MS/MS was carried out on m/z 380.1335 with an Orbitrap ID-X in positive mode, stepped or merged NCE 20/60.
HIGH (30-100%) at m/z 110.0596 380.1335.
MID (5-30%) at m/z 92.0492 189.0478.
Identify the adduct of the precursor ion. [M+H-H2O]+
Anyone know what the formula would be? C20H20FN5OS
Molecular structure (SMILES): n1cccc(F)c1-c1nc(C(=O)N2CCCC2CNc2cccc(C)n2)cs1
